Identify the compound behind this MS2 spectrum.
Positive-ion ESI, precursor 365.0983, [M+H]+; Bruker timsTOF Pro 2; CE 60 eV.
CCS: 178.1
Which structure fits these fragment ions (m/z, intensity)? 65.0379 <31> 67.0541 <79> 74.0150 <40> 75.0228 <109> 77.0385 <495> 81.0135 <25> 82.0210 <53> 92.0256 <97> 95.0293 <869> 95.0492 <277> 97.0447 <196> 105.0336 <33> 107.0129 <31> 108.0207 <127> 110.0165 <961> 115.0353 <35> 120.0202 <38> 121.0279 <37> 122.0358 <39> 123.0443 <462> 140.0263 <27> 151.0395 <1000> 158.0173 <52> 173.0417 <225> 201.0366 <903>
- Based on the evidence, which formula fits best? C14H18F2N2O5S
- Structural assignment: COc1ccc(C(=O)N2CCN(S(C)(=O)=O)CC2)cc1OC(F)F
